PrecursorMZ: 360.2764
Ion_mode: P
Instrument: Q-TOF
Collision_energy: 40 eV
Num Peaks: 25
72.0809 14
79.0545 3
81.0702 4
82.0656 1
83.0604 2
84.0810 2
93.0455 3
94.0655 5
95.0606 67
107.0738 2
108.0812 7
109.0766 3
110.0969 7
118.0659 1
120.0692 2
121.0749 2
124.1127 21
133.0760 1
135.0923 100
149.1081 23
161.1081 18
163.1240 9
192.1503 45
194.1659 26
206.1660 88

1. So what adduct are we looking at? [M+H]+
2. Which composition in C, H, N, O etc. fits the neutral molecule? C20H33N5O
3. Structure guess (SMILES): CCN1CCCC(CN(C)C(=O)NC2C=CCCC2)C1c1cnn(C)c1
